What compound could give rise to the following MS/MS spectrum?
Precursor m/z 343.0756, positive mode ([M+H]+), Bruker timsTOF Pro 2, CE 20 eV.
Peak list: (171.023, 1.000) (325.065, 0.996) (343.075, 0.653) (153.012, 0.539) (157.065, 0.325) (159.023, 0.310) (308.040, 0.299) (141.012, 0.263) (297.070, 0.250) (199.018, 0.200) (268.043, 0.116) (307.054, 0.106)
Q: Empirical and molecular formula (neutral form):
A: C17H14N2O4S
Q: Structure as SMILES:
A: s1cc(C(=O)O)nc1CNC(=O)COc1cccc2ccccc12
Q: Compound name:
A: 2-{[2-(naphthalen-1-yloxy)acetamido]methyl}-1,3-thiazole-4-carboxylic acid
